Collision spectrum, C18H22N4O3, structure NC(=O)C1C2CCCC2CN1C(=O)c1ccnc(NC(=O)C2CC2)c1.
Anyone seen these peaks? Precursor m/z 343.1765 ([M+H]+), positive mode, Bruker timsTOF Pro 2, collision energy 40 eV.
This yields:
69.034	2	C4H5O+
121.040	3	C6H5N2O+
161.072	15	C9H9N2O+
189.067	100	C10H9N2O2+
230.129	3	C13H16N3O+
298.156	5	C17H20N3O2+
Collision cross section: 188.7
